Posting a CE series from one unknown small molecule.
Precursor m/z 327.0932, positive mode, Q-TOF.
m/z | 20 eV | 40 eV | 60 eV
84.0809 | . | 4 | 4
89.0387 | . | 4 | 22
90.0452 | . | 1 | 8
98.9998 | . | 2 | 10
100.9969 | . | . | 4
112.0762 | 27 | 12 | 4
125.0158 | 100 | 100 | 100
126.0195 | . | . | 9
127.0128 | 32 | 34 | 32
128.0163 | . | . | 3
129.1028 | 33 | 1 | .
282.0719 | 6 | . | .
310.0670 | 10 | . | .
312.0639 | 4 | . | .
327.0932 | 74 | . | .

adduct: [M+H]+
fragments: 310.0670 C15H17ClNO2S+, 129.1028 C6H13N2O+, 125.0158 C7H6Cl+, 112.0762 C6H10NO+, 89.0387 C7H5+
formula: C15H19ClN2O2S
smiles: C1CN(C(=O)CSCc2ccc(Cl)cc2)CCC1C(N)=O
